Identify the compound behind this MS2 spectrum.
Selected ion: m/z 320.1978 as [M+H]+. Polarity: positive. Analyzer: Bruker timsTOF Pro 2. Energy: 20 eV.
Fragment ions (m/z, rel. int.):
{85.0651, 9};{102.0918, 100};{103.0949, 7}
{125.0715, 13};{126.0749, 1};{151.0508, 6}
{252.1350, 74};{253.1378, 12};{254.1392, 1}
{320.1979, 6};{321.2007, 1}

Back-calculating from [M+H]+, 320.1978 - 1.0073 yields a neutral mass of 319.1905 Da.
10 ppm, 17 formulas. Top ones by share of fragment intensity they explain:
C14H26FN3O4 -0.7 ppm, 54%
C17H25N3O3 +2.9 ppm, 90%
C12H26ClN7O +5.6 ppm, 87%
C11H26N7O2P +6.2 ppm, 87%
On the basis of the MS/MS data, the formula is C17H25N3O3 (+2.9 ppm; 7 rings and double bonds).
Fragments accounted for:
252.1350 C12H18N3O3+, loss of C5H8
151.0508 C7H7N2O2+, loss of C10H19NO
125.0715 C6H9N2O+, loss of C11H17NO2
102.0918 C5H12NO+, loss of C12H14N2O2
85.0651 C5H9O+, loss of C12H17N3O2
Bond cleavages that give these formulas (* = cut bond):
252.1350 *Oc1cc(CNC(=O)NCC2CCCO2)ccn1
151.0508 *Oc1cc(CNC(*)=O)ccn1
125.0715 *NCc1ccnc(O*)c1
102.0918 *NCC1CCCO1
This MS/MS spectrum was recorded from C1CCOC1CNC(=O)NCc1ccnc(OC2CCCC2)c1, which has the formula C17H25N3O3.
